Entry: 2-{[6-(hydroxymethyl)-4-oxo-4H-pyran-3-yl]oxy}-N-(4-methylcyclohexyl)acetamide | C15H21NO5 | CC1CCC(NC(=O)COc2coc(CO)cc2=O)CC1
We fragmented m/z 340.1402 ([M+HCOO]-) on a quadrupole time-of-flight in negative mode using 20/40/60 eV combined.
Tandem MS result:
95.0134  0.037 "C5H3O2-"
111.0088  0.040 "C5H3O3-"
123.0084  0.086 "C6H3O3-"
127.0403  0.037 "C6H7O3-"
140.0114  0.175 "C6H4O4-"
141.0194  0.091 "C6H5O4-"
155.0346  0.027 "C7H7O4-"
222.1137  0.047 "C12H16NO3-"
236.1281  0.039 "C13H18NO3-"
248.1295  0.039 "C14H18NO3-"
294.1341  1.000 "C15H20NO5-"
